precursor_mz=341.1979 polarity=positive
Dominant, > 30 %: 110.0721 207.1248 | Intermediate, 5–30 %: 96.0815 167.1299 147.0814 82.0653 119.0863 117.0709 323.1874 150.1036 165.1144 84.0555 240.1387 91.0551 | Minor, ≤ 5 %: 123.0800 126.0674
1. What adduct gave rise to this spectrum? [M+H]+
2. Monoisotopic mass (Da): 340.1899
3. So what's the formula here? C19H24N4O2
4. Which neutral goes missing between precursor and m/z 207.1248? C9H10O
5. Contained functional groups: amide; benzene ring; piperidine
6. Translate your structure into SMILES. Cn1cnnc1C1CCN(C(=O)COc2ccc3c(c2)CCC3)CC1
7. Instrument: Bruker timsTOF Pro 2
8. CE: 40 eV
9. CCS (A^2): 178.6
